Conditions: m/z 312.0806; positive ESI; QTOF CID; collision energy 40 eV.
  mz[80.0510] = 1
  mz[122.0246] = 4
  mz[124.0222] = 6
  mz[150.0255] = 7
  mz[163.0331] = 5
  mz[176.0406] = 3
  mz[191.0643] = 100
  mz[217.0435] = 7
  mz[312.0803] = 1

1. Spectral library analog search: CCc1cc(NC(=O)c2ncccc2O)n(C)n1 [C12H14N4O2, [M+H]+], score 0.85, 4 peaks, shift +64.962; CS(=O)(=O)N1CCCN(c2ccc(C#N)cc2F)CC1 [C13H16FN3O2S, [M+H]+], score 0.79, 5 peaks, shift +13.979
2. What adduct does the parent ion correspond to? [M+H]+
3. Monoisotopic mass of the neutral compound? 311.0728
4. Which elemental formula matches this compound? C16H13N3O2S
5. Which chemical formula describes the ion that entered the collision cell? C16H14N3O2S+
6. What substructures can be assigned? amide; benzene ring; pyridine; thiazole
7. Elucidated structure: c12cc(NC(=O)c3cccnc3O)ccc1nc(C1CC1)s2
